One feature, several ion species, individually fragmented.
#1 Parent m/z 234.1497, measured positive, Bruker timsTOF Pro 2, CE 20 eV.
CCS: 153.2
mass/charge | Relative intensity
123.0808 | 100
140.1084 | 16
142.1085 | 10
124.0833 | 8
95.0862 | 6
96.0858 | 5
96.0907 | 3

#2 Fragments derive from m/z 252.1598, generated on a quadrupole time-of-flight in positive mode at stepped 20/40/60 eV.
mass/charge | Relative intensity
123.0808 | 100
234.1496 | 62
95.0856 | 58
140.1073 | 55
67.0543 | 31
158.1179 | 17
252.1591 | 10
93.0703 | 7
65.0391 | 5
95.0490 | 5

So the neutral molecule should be 251.1530 from 234.1497 as [M+H-H2O]+; 251.1525 from 252.1598 as [M+H]+.
Formula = C14H21NO3
Fragments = from the [M+H-H2O]+ precursor, 140.1084 C8H14NO+, 123.0808 C8H11O+, 95.0862 C7H11+
Smiles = O=C(NC1CCCCCC1C(=O)O)C1CC=CC1
Name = 2-(cyclopent-3-ene-1-amido)cycloheptane-1-carboxylic acid
